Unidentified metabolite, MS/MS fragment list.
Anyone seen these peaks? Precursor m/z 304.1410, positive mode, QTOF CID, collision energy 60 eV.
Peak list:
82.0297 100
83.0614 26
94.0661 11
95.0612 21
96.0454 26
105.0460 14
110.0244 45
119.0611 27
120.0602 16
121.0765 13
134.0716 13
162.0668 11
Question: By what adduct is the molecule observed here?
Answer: [M+H]+
Question: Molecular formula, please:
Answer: C14H17N5O3
Question: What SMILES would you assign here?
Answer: Cc1cc(C(=O)NC2CC(=O)N(C)C2c2ccnn2C)on1
